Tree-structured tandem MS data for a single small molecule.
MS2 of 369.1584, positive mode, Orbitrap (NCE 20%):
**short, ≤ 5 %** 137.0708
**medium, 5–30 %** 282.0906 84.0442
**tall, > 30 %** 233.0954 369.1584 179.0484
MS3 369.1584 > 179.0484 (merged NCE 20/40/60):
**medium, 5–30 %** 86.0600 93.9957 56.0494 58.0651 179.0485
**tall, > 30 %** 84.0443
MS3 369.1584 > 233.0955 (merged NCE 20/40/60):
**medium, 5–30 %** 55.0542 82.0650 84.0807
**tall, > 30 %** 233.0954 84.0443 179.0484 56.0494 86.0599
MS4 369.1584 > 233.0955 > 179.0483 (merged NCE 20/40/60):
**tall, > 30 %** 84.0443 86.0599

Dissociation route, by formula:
C16H25N4O4S+ -(C11H14N2O)-> C5H11N2O3S+
C16H25N4O4S+ -(C7H8N2O)-> C9H17N2O3S+ -(C4H6)-> C5H11N2O3S+
{"adduct": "[M+H]+", "formula": "C16H24N4O4S", "smiles": "O=S(=O)(N1CCOCC1)N1CCC(COc2ccc(C3CC3)nn2)C1"}
